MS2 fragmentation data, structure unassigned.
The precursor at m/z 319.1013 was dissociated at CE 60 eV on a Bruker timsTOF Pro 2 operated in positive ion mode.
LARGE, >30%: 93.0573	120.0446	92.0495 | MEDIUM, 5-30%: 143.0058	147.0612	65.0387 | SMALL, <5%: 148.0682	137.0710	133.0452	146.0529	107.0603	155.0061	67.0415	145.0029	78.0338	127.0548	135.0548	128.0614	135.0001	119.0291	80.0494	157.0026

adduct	[M+H]+
formula	C17H16ClFN2O
groups	amide, benzene ring, pyridine, aryl fluoride, aryl chloride
smiles	O=C(Cc1cccnc1)NCC1(c2ccc(F)cc2Cl)CC1
name	N-{[1-(2-chloro-4-fluorophenyl)cyclopropyl]methyl}-2-(pyridin-3-yl)acetamide
